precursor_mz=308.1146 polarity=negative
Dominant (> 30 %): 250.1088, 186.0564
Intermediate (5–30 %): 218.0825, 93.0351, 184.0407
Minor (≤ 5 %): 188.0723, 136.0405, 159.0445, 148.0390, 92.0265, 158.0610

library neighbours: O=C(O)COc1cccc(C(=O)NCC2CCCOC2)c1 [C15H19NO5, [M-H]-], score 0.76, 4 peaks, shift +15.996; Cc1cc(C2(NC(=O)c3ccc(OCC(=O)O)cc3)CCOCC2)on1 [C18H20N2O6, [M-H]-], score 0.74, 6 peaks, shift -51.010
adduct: [M-H]-
formula: C15H19NO6
smiles: COC1CN(C(=O)c2cccc(OCC(=O)O)c2)CC1OC
instrument: Bruker timsTOF Pro 2
collision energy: 40 eV
ccs: 171.0
